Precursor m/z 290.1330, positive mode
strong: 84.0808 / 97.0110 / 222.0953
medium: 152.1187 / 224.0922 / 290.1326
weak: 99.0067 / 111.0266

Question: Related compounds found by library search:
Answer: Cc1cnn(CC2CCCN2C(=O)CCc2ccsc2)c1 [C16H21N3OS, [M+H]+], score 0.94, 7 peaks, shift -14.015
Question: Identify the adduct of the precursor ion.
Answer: [M+H]+
Question: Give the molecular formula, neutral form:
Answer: C15H19N3OS
Question: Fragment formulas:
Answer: 222.0953 C12H16NOS+, 97.0110 C5H5S+, 84.0808 C5H10N+
Question: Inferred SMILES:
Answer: O=C(CCc1ccsc1)N1CCCC1Cn1cccn1
Question: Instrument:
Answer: Bruker timsTOF Pro 2
Question: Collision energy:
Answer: stepped 20/40/60 eV
Question: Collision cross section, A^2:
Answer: 161.6
